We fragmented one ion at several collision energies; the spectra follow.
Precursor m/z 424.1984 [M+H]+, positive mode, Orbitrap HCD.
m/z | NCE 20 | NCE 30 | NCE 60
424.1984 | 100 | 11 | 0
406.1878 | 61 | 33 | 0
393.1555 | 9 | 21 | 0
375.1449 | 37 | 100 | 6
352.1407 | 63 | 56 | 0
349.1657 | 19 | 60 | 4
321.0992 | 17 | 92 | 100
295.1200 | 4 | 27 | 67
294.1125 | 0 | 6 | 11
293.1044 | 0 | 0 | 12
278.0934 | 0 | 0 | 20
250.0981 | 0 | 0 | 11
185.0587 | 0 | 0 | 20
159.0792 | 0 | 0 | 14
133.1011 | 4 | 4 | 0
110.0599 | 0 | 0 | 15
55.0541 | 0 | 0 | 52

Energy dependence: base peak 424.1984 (C22H26N5O4+) at low CE -> 321.0992 (C17H13N4O3+) at high CE.
1. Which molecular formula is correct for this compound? C22H25N5O4
2. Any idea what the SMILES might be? CNC(=O)Nc1cc(Oc2cncc(C)c2)c(-c2ccc(OCC(C)(C)O)nc2)cn1
